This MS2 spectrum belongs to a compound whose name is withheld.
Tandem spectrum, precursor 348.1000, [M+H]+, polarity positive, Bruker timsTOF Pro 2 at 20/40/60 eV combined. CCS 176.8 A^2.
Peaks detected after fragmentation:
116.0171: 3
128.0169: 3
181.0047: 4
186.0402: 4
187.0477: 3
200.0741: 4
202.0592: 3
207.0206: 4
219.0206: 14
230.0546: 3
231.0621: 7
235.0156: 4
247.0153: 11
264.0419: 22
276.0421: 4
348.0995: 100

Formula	C14H16F3N3O2S
Smiles	O=C1C(Sc2ccc(C(F)(F)F)nn2)CCN1C1CCOCC1
Name	1-(oxan-4-yl)-3-{[6-(trifluoromethyl)pyridazin-3-yl]sulfanyl}pyrrolidin-2-one
